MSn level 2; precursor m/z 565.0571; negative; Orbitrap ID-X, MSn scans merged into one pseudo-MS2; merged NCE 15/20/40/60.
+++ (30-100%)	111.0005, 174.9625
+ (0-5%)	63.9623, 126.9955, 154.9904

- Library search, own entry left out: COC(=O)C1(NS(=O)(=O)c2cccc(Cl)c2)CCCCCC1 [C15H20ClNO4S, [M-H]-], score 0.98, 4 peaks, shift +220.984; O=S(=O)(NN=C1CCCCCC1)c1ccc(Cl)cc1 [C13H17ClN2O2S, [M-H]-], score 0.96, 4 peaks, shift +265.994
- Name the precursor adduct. [M+HCOO]-
- Top-ranked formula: C20H17ClF4N4O4S
- What's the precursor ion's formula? C21H18ClF4N4O6S-
- Which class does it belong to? Oxadiazoles
- Write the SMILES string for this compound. NC(=O)C(CCC(F)(F)F)N(Cc1ccc(-c2ncon2)cc1F)S(=O)(=O)c1ccc(Cl)cc1
- Which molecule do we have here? Avagacestat
